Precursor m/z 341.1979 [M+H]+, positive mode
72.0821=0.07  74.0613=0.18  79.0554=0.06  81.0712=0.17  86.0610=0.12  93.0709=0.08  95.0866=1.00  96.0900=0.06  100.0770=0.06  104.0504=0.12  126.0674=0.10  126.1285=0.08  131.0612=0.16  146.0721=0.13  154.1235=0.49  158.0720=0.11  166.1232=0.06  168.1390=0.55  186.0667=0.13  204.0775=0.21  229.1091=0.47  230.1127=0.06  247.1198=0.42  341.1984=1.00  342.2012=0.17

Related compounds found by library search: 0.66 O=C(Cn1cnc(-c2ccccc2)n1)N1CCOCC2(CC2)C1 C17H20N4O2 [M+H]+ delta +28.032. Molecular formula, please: C19H24N4O2. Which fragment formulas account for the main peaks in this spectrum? 247.1198 C12H15N4O2+, 229.1091 C12H13N4O+, 204.0775 C10H10N3O2+, 168.1390 C10H18NO+, 154.1235 C9H16NO+, 95.0866 C7H11+, 81.0712 C6H9+, 74.0613 C3H8NO+. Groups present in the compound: amide; benzene ring. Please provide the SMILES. O=C(Cn1cnc(-c2ccccc2)n1)N1CCOCC2(CCCC2)C1. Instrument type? Bruker timsTOF Pro 2. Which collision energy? 40 eV. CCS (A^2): 189.2.
